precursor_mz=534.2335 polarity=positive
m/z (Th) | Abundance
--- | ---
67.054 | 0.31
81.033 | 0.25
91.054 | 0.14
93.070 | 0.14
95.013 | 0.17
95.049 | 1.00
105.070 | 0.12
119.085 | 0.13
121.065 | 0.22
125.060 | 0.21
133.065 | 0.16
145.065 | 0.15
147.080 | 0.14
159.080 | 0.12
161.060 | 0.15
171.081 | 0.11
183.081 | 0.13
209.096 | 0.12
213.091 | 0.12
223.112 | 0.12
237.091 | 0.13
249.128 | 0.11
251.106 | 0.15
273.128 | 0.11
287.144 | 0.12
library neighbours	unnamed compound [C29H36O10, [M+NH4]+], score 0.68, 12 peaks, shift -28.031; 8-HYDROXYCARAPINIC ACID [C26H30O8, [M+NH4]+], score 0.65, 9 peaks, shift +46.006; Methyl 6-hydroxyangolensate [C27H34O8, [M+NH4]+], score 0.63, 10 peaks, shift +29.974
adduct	[M+NH4]+
neutral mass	516.1995
candidate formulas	C27H32O10 (+0.2 ppm), C31H33ClN2OS (-1.0 ppm), C33H34Cl2O (+1.9 ppm), C16H31ClF6N8S (+2.3 ppm); 197 CHNOPSFCl formulas within 5 ppm
formula	C27H32O10
fragments	125.060 C7H9O2+; 121.065 C8H9O+; 95.049 C6H7O+; 95.013 C5H3O2+; 81.033 C5H5O+
class	Eicosanoids
np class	Terpenoids / Triterpenoids
smiles	COC(=O)C(O)C1C2(C)CC3(O)C(C(=O)C2O)C24OC25CC(=O)OC(c2ccoc2)C5(C)CCC4C13C
instrument	Orbitrap ID-X
collision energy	NCE 60
